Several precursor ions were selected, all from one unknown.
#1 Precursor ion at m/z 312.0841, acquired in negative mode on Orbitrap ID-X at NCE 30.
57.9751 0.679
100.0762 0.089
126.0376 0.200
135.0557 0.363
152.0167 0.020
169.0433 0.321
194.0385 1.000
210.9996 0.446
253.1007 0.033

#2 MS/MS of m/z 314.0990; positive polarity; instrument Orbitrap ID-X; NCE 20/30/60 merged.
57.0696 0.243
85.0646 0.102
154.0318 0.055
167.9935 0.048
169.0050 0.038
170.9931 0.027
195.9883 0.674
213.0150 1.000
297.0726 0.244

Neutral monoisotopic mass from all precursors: 313.0914 from 312.0841 as [M-H]-, 313.0917 from 314.0990 as [M+H]+.
{"formula": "C13H19N3O2S2", "fragments": "from the [M-H]- precursor, 210.9996 C8H7N2OS2-, 169.0433 C7H9N2OS-, 126.0376 C6H8NS-, 100.0762 C5H10NO-, 57.9751 CNS-", "smiles": "C(C(=O)NC(=S)Nc1sc(C)c(C)c1C(N)=O)C(C)C"}
